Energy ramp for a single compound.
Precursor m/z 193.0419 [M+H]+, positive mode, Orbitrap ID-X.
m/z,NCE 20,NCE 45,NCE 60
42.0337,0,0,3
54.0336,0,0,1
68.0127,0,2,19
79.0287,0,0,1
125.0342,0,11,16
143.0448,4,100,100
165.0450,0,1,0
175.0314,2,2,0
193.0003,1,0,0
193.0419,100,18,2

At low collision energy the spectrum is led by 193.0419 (C6H7F2N2O3+); at high energy, 143.0448 (C5H7N2O3+) takes over.
Which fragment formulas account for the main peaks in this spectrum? 143.0448 C5H7N2O3+, 125.0342 C5H5N2O2+. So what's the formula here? C6H6F2N2O3. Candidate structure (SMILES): Cn1nc(C(=O)O)cc1OC(F)F.
